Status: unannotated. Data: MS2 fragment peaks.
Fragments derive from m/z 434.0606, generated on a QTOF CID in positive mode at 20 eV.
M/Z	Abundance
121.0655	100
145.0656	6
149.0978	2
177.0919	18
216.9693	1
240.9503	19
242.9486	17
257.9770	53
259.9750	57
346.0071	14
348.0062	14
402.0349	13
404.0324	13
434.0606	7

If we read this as [M+H]+, the neutral should be 434.0606 - 1.0073 = 433.0533 Da.
Elemental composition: C20H20BrNO5, +1.9 ppm, RDBE 11.
Sub-formulas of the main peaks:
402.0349 C19H17BrNO4+, loss of methanol (CH4O)
346.0071 C16H13BrNO3+, loss of C4H8O2
257.9770 C9H9BrNO3+, loss of C11H12O2
240.9503 C9H6BrO3+, loss of C11H15NO2
177.0919 C11H13O2+, loss of C9H8BrNO3
145.0656 C10H9O+, loss of C10H12BrNO4
121.0655 C8H9O+, loss of C12H12BrNO4
Answer: C20H20BrNO5, COC(=O)C(C)C(NC(=O)c1cc(Br)c2c(c1)OCCO2)c1ccccc1
